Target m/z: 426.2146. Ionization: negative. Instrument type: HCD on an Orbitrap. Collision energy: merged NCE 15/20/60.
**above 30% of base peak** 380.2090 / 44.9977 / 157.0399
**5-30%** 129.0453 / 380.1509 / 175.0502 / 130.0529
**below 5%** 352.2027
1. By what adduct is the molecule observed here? [M+HCOO]-
2. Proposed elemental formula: C21H27N5O2
3. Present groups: amide, benzene ring, morpholine
4. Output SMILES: n1cn(-c2ccc(CC(=O)N3CC(C)(C)OC4(CC5CCC4C5)C3)cc2)nn1
